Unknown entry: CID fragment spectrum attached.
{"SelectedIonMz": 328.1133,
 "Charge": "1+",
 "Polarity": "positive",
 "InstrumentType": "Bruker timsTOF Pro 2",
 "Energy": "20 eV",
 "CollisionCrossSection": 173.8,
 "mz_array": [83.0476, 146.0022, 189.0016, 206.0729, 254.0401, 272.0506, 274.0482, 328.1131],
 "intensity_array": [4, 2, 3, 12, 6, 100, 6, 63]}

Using [M+H]+, the arithmetic 328.1133 - 1.0073 gives 327.1060 Da for M.
Elemental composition C14H18FN3O3S (+2.2 ppm, RDBE 7), picked from 56 formulas within 10 ppm.
Main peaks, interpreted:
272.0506 C10H11FN3O3S+, loss of butene (C4H8)
254.0401 C10H9FN3O2S+, loss of C4H10O
189.0016 C7H6FO3S+, loss of C7H13N3
Rough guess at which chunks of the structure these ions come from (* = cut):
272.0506 *n1nccc1NS(=O)(=O)c1ccc(F)c(OC)c1
254.0401 *Cn1nccc1NS(=O)(=O)c1ccc(F)c(*)c1
189.0016 *S(=O)(=O)c1ccc(F)c(OC)c1
Conclusion: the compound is COc1cc(S(=O)(=O)Nc2ccnn2CC(C)C)ccc1F, formula C14H18FN3O3S.
